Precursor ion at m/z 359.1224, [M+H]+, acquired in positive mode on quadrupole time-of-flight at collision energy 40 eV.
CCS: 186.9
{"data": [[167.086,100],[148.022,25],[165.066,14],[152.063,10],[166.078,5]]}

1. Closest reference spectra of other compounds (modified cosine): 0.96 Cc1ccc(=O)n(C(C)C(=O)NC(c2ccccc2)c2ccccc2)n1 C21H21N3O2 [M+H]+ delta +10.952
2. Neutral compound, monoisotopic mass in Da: 358.1140
3. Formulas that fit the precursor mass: C14H22F4N2S2 (-2.6 ppm), C13H25Cl2FN4S (-2.7 ppm), C22H18N2OS (+3.2 ppm); 99 CHNOPSFCl formulas within 10 ppm
4. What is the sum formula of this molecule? C22H18N2OS
5. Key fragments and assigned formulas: 167.086 C13H11+, 166.078 C13H10+, 148.022 C8H6NS+
6. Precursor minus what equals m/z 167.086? C9H8N2OS
7. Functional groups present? amide; benzene ring; thiazole
8. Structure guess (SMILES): O=C(NCc1nc2ccccc2s1)C(c1ccccc1)c1ccccc1
